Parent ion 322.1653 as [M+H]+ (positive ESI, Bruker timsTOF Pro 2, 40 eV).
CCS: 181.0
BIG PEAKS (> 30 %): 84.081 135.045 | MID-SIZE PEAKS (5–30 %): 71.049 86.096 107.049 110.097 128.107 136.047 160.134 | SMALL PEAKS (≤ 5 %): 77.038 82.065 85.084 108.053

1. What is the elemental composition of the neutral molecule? C17H23NO5
2. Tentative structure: COCC1CN(C(=O)Cc2ccc(C(=O)O)cc2)CC(C)(C)O1
